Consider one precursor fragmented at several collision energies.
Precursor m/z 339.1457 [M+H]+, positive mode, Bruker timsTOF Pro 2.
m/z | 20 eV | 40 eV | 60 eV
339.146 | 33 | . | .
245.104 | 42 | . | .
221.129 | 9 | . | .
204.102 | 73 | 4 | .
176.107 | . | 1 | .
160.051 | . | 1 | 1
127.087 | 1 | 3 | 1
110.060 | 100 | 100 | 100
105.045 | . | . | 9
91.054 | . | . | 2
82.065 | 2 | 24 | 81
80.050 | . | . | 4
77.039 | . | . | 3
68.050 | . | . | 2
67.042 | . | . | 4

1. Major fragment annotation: 245.104 C12H13N4O2+; 204.102 C12H14NO2+; 110.060 C6H8NO+; 82.065 C5H8N+
2. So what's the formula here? C18H18N4O3
3. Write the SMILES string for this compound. N#Cc1c[nH]c(C(=O)NC2CC(=O)N(CCOc3ccccc3)C2)c1
